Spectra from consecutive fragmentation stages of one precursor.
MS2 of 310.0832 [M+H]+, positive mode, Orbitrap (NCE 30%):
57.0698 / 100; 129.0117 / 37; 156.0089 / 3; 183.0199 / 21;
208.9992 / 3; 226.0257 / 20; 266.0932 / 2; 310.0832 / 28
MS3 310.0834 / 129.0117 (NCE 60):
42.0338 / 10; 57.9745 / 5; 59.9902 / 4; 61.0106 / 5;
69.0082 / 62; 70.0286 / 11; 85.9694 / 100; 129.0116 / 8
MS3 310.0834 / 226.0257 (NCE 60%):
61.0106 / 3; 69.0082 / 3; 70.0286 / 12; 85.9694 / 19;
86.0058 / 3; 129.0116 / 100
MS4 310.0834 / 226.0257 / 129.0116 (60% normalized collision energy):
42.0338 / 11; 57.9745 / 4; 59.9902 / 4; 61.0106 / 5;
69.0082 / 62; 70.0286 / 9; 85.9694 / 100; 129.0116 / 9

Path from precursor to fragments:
C11H15F3N3O2S+, minus C7H10F3NO gives C4H5N2OS+
C11H15F3N3O2S+, minus C5H8O gives C6H7F3N3OS+, minus C2H2F3N gives C4H5N2OS+
1. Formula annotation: C11H14F3N3O2S
2. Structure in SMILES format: CC(C)(C)C(=O)NC1(C(F)(F)F)N=C2SCCN2C1=O
